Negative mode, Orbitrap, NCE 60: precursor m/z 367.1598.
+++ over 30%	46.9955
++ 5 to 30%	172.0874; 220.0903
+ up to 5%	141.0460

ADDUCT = [M-H]-
CANDIDATE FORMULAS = C20H24N4OS (0.0 ppm), C15H27F2N2O4P (-1.6 ppm), C13H21FN10S (+4.2 ppm); 38 CHNOPSFCl formulas within 5 ppm
FORMULA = C20H24N4OS
PRECURSOR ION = C20H23N4OS-
GROUPS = urea; thioether; benzene ring; imidazole
SMILES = C(CSC)C(NC(=O)NCCc1ccccc1)c1nc2ccccc2[nH]1
